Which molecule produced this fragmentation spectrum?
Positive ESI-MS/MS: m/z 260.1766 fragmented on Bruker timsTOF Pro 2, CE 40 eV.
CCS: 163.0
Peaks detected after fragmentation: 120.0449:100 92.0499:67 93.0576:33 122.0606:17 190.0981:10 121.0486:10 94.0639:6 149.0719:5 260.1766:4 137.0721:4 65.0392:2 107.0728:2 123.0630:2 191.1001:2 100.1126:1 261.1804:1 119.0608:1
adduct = [M+H]+
formula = C15H21N3O
groups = amide; nitrile; pyridine
smiles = Cc1ncccc1C(=O)N(CCC#N)CC(C)(C)C
